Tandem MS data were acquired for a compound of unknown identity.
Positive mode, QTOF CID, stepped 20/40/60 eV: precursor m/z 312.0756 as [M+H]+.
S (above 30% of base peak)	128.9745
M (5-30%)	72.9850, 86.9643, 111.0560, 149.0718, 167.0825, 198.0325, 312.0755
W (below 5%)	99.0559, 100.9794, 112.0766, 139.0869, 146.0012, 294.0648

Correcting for [M+H]+, the parent compound comes out at 312.0756 - 1.0073 = 311.0683 Da.
10 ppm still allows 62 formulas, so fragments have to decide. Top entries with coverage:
C10H15ClFN3O5 -0.3 ppm, 84%
C11H19ClNO5P -2.0 ppm, 59%
C13H14ClN3O4 +3.3 ppm, 88%
C9H18ClF3NO3P +5.9 ppm, 64%
C8H15Cl2N7O2 +6.1 ppm, 83%
Fragment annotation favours C13H14ClN3O4, with a +3.3 ppm error and RDBE of 8.
My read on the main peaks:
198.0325 C9H9ClNO2+, loss of C4H6N2O2
167.0825 C8H11N2O2+, loss of C5H4ClNO2
149.0718 C8H9N2O+, loss of C5H6ClNO3
146.0012 C5H5ClNO2+, loss of C8H10N2O2
128.9745 C5H2ClO2+, loss of C8H13N3O2
111.0560 C5H7N2O+, loss of C8H8ClNO3
72.9850 C3H2Cl+, loss of C10H13N3O4
The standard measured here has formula C13H14ClN3O4 and structure Cn1cc(OC2COCC2NC(=O)c2ccoc2Cl)cn1.
